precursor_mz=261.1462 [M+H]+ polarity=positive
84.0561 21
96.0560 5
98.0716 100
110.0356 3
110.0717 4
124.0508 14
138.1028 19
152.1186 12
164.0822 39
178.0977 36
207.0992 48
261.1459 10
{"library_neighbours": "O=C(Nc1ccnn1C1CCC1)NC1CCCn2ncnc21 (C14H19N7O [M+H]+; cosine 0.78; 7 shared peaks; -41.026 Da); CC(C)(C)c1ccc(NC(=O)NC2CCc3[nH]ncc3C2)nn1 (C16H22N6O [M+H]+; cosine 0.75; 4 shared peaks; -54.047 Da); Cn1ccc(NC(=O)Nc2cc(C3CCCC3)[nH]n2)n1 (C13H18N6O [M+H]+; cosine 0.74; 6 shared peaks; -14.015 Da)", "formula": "C12H16N6O", "fragments": "207.0992 C8H11N6O+; 164.0822 C8H10N3O+; 138.1028 C7H12N3+; 98.0716 C4H8N3+; 84.0561 C3H6N3+", "smiles": "Cn1ccc(NC(=O)Nc2ccnn2CC2CC2)n1", "instrument": "Bruker timsTOF Pro 2", "collision_energy": "20 eV", "ccs": "159.9"}
